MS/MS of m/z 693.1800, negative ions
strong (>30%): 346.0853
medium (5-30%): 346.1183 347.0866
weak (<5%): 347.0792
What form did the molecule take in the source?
[2M-H]-
So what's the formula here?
C18H18ClNO4
Calculate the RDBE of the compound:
10
Instrument:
Bruker timsTOF Pro 2
CE:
20 eV
Collision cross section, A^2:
243.8
